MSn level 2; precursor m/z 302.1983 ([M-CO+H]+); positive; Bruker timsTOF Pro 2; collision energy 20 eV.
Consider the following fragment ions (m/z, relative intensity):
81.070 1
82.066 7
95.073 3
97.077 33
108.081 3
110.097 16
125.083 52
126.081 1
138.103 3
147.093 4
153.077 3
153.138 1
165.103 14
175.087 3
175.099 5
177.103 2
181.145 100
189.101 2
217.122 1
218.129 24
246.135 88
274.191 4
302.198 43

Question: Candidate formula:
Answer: C17H23N5O2
Question: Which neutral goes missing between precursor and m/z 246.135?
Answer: C4H8
Question: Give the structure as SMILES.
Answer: COC1CCN(C(=O)Nc2cnn(-c3ccncc3)c2)CC1(C)C
